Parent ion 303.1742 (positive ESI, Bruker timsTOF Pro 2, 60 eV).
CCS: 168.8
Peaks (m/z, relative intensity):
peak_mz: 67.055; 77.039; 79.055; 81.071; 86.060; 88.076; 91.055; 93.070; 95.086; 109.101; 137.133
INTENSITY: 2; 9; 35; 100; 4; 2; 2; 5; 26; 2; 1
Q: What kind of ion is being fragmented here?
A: [M+H]+
Q: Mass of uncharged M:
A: 302.1664
Q: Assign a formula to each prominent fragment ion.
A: 95.086 C7H11+, 93.070 C7H9+, 86.060 C4H8NO+, 81.071 C6H9+, 79.055 C6H7+
Q: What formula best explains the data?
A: C14H26N2O3S
Q: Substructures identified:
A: sulfonamide, morpholine
Q: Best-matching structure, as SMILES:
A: S(=O)(=O)(NC1CC2CCC1(C)C2(C)C)N1CCOCC1
